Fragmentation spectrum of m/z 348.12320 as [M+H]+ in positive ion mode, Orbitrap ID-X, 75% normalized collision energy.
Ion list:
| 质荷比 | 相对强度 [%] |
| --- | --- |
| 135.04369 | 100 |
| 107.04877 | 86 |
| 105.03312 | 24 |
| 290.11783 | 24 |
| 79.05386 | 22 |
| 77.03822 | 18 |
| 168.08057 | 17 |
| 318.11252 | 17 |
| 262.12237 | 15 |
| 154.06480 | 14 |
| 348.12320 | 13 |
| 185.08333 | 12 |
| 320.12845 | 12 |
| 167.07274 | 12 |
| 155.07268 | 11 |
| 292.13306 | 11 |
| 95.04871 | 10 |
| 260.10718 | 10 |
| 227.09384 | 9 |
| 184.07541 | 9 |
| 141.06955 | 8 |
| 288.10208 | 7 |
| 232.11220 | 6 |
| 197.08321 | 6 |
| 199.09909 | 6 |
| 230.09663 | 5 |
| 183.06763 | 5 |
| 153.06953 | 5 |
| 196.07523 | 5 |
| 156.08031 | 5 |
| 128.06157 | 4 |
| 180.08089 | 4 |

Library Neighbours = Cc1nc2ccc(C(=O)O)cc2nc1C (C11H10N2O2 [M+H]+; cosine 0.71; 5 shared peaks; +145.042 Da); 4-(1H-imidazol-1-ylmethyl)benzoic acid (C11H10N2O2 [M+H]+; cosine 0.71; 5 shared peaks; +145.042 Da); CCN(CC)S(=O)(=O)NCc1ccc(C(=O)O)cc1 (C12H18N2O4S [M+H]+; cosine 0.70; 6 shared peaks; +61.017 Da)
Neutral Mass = 347.1158
Candidate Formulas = C21H17NO4 (+0.5 ppm), C11H26NO7PS (-2.4 ppm), C22H13N5 (-3.4 ppm), C22H18FNS (+4.4 ppm); 39 CHNOPSFCl formulas within 5 ppm
Formula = C21H17NO4
Smiles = c1cc2c(cc1Cc1cncc(Cc3ccc4c(c3)OCO4)c1)OCO2
